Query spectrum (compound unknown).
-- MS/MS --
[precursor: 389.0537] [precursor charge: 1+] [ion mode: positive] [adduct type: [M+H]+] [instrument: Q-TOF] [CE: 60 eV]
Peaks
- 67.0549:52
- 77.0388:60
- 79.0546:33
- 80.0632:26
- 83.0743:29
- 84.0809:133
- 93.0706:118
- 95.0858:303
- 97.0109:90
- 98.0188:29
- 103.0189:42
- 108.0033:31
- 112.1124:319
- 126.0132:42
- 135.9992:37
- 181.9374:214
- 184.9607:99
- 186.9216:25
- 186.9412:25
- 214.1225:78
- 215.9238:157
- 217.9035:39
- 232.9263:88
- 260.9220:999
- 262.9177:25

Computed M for [M+H]+: 389.0537 - 1.0073 = 388.0464
Allowing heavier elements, C15H21BrN2O3S fits at +2.1 ppm (RDBE 6).
Product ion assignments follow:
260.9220 C8H6BrO3S+, loss of C7H16N2
215.9238 C7H5BrOS+, loss of C8H17N2O2
181.9374 C7H3BrO+, loss of C8H19N2O2S
112.1124 C7H14N+, loss of C8H8BrNO3S
95.0858 C7H11+, loss of C8H11BrN2O3S
Result: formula C15H21BrN2O3S, SMILES CC(N)C1CCCCN1C(=O)c1ccc(Br)c(S(C)(=O)=O)c1
